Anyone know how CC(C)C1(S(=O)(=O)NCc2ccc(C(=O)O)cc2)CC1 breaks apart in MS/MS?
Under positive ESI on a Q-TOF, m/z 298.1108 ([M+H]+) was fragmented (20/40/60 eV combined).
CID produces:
77.0404 10 C3H9S+
77.0480 4
79.0552 2 C6H7+
107.0504 65 C7H7O+
135.0448 100 C8H7O2+
